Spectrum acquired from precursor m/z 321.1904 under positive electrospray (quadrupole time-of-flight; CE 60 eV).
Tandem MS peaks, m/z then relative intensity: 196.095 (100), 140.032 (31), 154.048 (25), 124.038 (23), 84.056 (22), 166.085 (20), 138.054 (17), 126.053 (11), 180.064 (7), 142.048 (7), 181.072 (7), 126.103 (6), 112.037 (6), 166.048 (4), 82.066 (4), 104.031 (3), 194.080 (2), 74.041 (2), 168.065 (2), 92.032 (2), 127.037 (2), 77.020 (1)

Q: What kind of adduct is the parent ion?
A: [M+H]+
Q: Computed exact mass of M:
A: 320.1824
Q: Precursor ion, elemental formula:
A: C14H24F3N4O+
Q: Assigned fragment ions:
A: 196.095 C8H13F3NO+; 166.085 C7H11F3N+; 154.048 C5H7F3NO+; 140.032 C4H5F3NO+; 138.054 C5H7F3N+; 126.053 C4H7F3N+; 124.038 C4H5F3N+; 84.056 C3H6N3+
Q: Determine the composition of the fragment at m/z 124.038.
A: C4H5F3N+
Q: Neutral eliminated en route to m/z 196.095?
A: C6H11N3
Q: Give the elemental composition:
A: C14H23F3N4O
Q: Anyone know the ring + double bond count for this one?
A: 4
Q: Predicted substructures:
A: tertiary amine; morpholine; trifluoromethyl
Q: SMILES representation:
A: CCCn1c(C)nnc1CN1CC(C(F)(F)F)OC(C)(C)C1
Q: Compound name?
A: 2,2-dimethyl-4-[(5-methyl-4-propyl-4H-1,2,4-triazol-3-yl)methyl]-6-(trifluoromethyl)morpholine
